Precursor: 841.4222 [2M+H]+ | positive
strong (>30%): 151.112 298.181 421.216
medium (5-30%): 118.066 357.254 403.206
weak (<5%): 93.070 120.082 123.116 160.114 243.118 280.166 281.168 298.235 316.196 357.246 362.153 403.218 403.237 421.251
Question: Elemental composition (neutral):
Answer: C22H32N2O4S
Question: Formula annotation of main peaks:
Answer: 298.181 C19H24NO2+, 151.112 C10H15O+, 120.082 C8H10N+, 118.066 C8H8N+
Question: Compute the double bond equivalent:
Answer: 8
Question: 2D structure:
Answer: CC(C)NS(=O)(=O)Cc1ccccc1CNC(=O)C12CC3CC(CC(O)(C3)C1)C2
Question: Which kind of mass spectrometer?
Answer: Bruker timsTOF Pro 2
Question: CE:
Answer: 60 eV
Question: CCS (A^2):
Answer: 289.5
